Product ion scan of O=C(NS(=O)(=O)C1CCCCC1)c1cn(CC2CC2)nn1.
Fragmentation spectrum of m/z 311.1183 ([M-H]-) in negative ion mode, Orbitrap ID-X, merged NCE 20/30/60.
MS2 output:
strong (>30%): 63.962 311.118 147.048 186.059 162.059
medium (5-30%): 41.998 183.011
